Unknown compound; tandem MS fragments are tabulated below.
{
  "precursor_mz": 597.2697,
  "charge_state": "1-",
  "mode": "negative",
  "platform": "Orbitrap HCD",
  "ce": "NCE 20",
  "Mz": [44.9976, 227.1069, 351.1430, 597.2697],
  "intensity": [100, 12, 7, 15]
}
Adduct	[M+HCOO]-
Neutral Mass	552.2723
Precursor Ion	C33H41O10-
Fragments	227.1069 C15H15O2-, 44.9976 CHO2-
Formula	C32H40O8
Rdbe	13
Class	Prenol lipids
Np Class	Terpenoids; Sesquiterpenoids
Groups	ester; lactone; alcohol
Smiles	C=C1C(=O)OC2C1CCC(C)(O)C13C=CC(C)(C21)C1(C3)C(=O)OC2C3C(C)=CCC3C(C)(O)CC(OC(C)=O)C21
Name	Handelin
Reported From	Chrysanthemum ornatum, Chrysanthemum lavandulifolium, Chrysanthemum lavandulaefolium and 1 more
